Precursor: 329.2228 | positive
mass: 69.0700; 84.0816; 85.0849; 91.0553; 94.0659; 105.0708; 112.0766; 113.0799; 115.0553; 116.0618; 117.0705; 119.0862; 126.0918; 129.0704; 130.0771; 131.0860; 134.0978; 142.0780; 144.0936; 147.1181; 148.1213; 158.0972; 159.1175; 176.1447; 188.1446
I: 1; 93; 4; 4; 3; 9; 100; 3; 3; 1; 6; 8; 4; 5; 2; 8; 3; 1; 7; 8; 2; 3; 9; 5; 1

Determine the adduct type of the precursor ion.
[M+H]+
Formula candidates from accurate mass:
C20H28N2O2 (+1.4 ppm), C15H29ClN6 (+4.0 ppm), C10H29FN8OS (-4.2 ppm); 19 CHNOPSFCl formulas within 10 ppm
Elemental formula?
C20H28N2O2
Annotate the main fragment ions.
159.1175 C12H15+; 112.0766 C6H10NO+; 84.0816 C5H10N+
Hydrogen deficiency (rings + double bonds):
8
Annotation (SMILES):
CC(=O)N1CCCC(C(=O)N2CCc3c(cccc3C(C)C)C2)C1
Instrument:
Bruker timsTOF Pro 2
CE:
60 eV
Collision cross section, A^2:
184.7
